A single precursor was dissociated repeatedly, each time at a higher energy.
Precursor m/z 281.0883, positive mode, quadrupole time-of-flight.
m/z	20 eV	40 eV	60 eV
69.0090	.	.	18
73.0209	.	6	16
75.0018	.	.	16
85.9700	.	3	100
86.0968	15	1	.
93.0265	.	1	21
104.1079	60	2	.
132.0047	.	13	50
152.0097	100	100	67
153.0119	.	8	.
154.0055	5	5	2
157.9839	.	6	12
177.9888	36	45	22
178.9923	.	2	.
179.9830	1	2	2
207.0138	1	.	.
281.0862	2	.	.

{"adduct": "[M+H]+", "fragments": "177.9888 C4H2F2N3OS+; 152.0097 C3H4F2N3S+; 104.1079 C5H14NO+; 86.0968 C5H12N+; 69.0090 C2HN2O+", "formula": "C9H14F2N4O2S", "smiles": "CC(C)C(O)CNC(=O)Nc1nnc(C(F)F)s1"}
